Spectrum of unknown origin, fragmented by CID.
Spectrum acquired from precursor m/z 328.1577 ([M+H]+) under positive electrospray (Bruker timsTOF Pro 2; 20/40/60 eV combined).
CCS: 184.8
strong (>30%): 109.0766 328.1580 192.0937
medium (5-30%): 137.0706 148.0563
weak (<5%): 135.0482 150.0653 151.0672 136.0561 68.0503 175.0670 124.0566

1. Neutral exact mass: 327.1495
2. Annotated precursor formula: C17H19FN5O+
3. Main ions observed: 192.0937 C10H11FN3+, 150.0653 C7H8N3O+, 137.0706 C7H9N2O+
4. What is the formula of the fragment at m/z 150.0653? C7H8N3O+
5. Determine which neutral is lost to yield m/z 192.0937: C7H8N2O
6. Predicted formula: C17H18FN5O
7. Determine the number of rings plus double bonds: 11
8. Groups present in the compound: amide, benzene ring, pyrazole, aryl fluoride
9. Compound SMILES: c1ccc(F)cc1-n1nc(NC(=O)Cc2c(C)n[nH]c2C)cc1C
